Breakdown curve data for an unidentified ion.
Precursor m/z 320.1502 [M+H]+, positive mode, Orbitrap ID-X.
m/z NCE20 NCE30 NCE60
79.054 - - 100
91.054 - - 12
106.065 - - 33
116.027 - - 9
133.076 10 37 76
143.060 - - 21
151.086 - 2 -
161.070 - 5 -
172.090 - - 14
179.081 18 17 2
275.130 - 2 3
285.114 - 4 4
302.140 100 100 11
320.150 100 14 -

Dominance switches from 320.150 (C18H18N5O+) to 79.054 (C6H7+) across the collision energy range.
formula	C18H17N5O
smiles	O=C(Nc1cccc(-c2ccn[nH]2)c1)c1ncnc2c1CCCC2
